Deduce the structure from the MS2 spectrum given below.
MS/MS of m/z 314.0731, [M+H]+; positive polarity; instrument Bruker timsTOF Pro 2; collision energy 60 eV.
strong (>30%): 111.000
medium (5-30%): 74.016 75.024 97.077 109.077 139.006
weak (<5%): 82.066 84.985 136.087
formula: C13H16ClN3O2S
smiles: Cc1cc(C)n(CCNS(=O)(=O)c2ccc(Cl)cc2)n1
